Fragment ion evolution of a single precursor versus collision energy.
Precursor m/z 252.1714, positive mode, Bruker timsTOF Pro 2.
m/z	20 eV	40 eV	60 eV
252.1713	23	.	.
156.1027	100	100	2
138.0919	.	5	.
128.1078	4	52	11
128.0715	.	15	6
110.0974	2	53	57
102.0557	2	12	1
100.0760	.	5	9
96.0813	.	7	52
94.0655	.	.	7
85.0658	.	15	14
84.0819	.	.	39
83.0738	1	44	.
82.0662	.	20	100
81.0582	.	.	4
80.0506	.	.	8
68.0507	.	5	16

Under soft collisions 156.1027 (C8H14NO2+) leads; under hard collisions 82.0662 (C5H8N+) leads.
{"adduct": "[M+H]+", "formula": "C13H21N3O2", "smiles": "Cc1cc(C)n(C2CCCN(C(C)C(=O)O)C2)n1", "name": "2-[3-(3,5-dimethyl-1H-pyrazol-1-yl)piperidin-1-yl]propanoic acid"}
